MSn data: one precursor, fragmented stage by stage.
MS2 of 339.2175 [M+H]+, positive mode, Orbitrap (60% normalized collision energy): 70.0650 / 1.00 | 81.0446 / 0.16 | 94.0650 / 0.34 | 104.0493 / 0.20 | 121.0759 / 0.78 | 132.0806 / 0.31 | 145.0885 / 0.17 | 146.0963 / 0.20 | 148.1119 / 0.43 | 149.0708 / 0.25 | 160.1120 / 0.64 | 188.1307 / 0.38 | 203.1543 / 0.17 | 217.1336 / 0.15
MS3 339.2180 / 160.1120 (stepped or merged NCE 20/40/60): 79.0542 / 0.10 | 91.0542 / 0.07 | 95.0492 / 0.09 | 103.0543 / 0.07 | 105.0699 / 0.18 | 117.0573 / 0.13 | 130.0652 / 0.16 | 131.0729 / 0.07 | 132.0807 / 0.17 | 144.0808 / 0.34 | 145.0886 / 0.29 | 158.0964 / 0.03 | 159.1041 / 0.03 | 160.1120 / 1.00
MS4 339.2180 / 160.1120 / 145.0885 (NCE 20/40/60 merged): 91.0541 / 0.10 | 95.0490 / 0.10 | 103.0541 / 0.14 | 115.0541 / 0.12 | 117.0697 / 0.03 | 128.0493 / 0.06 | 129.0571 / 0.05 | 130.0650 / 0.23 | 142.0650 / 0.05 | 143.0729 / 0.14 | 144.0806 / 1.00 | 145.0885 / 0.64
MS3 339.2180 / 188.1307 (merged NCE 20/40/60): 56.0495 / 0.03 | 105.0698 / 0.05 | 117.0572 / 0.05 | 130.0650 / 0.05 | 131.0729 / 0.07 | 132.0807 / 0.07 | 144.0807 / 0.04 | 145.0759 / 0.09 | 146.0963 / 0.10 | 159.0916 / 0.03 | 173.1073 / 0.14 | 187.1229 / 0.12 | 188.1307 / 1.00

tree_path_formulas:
C20H27N4O+, minus C9H13N3O gives C11H14N+, minus CH3 gives C10H11N+
C20H27N4O+, minus C8H11N2O gives C12H16N2+
Formula: C20H26N4O. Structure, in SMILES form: Cc1cccc(N2CCN(C(=O)C3CCc4cncn4C3)CC2)c1C. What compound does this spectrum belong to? 1-(2,3-dimethylphenyl)-4-{5H,6H,7H,8H-imidazo[1,5-a]pyridine-6-carbonyl}piperazine.
